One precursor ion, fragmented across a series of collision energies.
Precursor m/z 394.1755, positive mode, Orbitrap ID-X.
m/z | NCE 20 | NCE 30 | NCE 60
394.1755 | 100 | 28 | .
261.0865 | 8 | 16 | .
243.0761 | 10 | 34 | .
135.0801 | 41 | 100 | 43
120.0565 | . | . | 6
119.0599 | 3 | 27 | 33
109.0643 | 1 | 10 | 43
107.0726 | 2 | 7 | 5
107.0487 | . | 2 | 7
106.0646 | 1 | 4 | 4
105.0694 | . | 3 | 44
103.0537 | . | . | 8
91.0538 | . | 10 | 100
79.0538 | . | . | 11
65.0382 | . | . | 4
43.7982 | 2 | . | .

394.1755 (C22H24N3O4+) rules the low-energy spectrum, and 91.0538 (C7H7+) rules the high-energy one.
How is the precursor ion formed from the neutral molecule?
[M+H]+
Annotated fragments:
243.0761 C13H11N2O3+, 135.0801 C9H11O+, 109.0643 C7H9O+, 105.0694 C8H9+, 91.0538 C7H7+, 79.0538 C6H7+
Molecular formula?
C22H23N3O4
Which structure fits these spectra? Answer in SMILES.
COc1ccccc1CCNC(=O)c1nn(-c2ccccc2C)c(=O)cc1OC
